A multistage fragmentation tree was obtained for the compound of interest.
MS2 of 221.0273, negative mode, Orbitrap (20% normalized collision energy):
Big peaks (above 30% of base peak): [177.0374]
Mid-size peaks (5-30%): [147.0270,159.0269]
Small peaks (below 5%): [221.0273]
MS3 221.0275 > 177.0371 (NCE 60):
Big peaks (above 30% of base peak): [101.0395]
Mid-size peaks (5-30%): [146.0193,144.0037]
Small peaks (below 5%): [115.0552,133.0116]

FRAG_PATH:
C11H9O3S- -(CO2)-> C10H9OS-
ADDUCT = [M-H]-
FORMULA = C11H10O3S
SMILES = COCc1c(C(=O)O)sc2ccccc12
